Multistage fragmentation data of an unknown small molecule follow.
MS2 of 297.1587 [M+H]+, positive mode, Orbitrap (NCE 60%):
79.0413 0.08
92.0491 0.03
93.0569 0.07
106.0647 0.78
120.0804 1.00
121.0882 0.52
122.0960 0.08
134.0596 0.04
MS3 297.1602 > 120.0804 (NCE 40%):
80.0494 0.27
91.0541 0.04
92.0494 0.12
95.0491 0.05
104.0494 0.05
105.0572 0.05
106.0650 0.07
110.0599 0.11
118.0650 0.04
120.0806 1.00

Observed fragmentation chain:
C18H21N2O2+ -(C10H11NO2)-> C8H10N+
Q: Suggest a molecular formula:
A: C18H20N2O2
Q: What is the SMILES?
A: COc1ccc2c(c1)CCN2C(=O)C(C)(C)c1cccnc1
Q: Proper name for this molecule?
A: 1-(5-methoxy-2,3-dihydro-1H-indol-1-yl)-2-methyl-2-(pyridin-3-yl)propan-1-one
